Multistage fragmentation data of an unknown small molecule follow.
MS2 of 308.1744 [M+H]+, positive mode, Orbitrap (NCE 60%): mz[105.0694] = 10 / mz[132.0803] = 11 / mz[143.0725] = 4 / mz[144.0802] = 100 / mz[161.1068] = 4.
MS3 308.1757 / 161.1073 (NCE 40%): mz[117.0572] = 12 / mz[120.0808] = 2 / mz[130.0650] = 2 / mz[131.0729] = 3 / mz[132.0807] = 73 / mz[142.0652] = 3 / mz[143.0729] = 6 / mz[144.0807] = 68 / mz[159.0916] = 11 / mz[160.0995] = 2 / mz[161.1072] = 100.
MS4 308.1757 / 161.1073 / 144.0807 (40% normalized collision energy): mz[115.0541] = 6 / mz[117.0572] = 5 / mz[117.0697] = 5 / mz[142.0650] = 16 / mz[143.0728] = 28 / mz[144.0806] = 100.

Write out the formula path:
C19H22N3O+, minus C9H9NO gives C10H13N2+, minus H3N gives C10H10N+
1. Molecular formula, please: C19H21N3O
2. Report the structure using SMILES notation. CC(NC(=O)N1CCC2Cc3ncccc3C21)c1ccccc1
